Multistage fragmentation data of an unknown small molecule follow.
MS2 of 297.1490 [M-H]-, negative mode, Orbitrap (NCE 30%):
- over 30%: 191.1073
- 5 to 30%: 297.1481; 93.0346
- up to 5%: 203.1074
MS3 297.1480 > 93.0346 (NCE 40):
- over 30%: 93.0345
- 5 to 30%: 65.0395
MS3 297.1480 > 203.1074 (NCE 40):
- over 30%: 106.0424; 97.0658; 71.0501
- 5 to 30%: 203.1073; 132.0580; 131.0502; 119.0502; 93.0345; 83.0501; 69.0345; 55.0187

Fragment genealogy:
C19H21O3- -(C13H16O2)-> C6H5O-
C19H21O3- -(C6H6O)-> C13H15O2-
{"formula": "C19H22O3", "class": "Linear diarylheptanoids", "np_class": "Shikimates and Phenylpropanoids > Diarylheptanoids > Linear diarylheptanoids", "name": "Acerogenin G", "smiles": "O=C(CCCCc1ccc(O)cc1)CCc1ccc(O)cc1", "reported_from": "Parthenocissus tricuspidata, Curcuma kwangsiensis, Acer maximowiczianum"}
